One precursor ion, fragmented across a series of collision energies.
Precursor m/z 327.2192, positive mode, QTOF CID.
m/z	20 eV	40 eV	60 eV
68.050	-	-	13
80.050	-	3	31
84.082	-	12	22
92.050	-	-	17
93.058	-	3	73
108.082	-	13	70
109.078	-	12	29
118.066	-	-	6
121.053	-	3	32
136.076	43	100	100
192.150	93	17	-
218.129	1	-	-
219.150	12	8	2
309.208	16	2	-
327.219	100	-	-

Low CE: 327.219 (C19H27N4O+) most intense. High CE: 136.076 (C8H10NO+) most intense.
Which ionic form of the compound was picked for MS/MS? [M+H]+. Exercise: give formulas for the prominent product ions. 309.208 C19H25N4+; 219.150 C13H19N2O+; 192.150 C11H18N3+; 136.076 C8H10NO+; 109.078 C6H9N2+; 108.082 C7H10N+; 93.058 C6H7N+; 92.050 C6H6N+. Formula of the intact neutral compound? C19H26N4O. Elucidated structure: Cc1cccc(NCC2CCCN2C(=O)c2cc[nH]c2C(C)C)n1. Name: 6-methyl-N-({1-[2-(propan-2-yl)-1H-pyrrole-3-carbonyl]pyrrolidin-2-yl}methyl)pyridin-2-amine.
